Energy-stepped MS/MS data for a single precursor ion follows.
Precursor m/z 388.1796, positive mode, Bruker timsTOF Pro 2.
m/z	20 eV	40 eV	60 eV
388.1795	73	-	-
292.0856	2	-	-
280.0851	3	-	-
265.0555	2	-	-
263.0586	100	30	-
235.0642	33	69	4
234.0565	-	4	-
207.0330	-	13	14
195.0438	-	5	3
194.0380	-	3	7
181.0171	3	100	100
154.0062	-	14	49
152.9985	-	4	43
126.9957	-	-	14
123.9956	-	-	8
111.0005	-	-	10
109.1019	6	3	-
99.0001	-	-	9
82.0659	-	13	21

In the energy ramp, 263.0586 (C13H12ClN2O2+) starts as the base peak and 181.0171 (C8H6ClN2O+) ends as it.
{"adduct": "[M+H]+", "formula": "C21H26ClN3O2", "name": "1-(5-chloro-1,2-benzoxazol-3-yl)-N-(2,2-dicyclopropylethyl)piperidine-4-carboxamide", "smiles": "O=C(NCC(C1CC1)C1CC1)C1CCN(c2noc3ccc(Cl)cc23)CC1"}
